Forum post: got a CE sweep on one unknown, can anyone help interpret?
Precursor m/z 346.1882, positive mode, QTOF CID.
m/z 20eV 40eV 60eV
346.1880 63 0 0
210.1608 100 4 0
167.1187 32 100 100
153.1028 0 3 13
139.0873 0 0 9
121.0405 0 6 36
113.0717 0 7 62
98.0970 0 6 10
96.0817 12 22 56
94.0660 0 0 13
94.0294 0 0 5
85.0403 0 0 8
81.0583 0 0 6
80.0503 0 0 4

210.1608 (C11H20N3O+) rules the low-energy spectrum, and 167.1187 (C9H15N2O+) rules the high-energy one.
ADDUCT: [M+H]+
FRAGMENTS: 210.1608 C11H20N3O+; 167.1187 C9H15N2O+; 153.1028 C8H13N2O+; 121.0405 C6H5N2O+; 113.0717 C5H9N2O+; 96.0817 C6H10N+; 94.0660 C6H8N+
FORMULA: C17H23N5O3
SMILES: CCN1CCN(C2CCN(Cc3nc(-c4ccoc4)no3)CC2)C1=O
